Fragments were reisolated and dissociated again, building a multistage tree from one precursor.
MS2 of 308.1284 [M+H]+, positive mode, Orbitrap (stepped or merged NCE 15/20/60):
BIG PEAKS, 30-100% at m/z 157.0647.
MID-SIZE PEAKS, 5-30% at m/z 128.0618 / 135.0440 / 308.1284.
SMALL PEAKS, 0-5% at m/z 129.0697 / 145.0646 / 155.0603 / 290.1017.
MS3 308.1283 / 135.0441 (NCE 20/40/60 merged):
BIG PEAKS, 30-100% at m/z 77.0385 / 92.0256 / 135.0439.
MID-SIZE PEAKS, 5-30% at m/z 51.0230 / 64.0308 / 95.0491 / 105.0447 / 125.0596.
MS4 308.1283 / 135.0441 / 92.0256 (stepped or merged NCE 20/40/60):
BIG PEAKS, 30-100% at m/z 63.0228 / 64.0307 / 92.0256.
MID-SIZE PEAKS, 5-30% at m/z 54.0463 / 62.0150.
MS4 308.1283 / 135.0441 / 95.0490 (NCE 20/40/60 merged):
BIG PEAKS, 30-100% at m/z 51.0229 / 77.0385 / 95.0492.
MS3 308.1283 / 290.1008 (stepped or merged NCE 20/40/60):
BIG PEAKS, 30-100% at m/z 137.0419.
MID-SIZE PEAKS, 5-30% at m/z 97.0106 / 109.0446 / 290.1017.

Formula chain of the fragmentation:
C19H18NO3+, minus C11H11NO gives C8H7O2+, minus C2H3O gives C6H4O+
C19H18NO3+, minus C11H11NO gives C8H7O2+, minus C2O gives C6H7O+
1. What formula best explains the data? C19H17NO3
2. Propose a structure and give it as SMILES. COc1ccc(C(=O)NCc2ccc(-c3ccoc3)cc2)cc1
